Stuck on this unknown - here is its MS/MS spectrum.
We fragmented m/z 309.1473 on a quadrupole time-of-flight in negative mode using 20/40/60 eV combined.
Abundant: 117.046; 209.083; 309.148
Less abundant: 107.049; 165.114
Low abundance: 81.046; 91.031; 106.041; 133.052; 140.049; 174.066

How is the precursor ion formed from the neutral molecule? [M-H]-
Which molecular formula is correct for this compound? C16H18N6O
Molecule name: 3-[3-(1H-imidazol-2-yl)-4-methylpiperazine-1-carbonyl]-1H-indazole
Give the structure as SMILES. CN1CCN(C(=O)c2n[nH]c3ccccc23)CC1c1ncc[nH]1
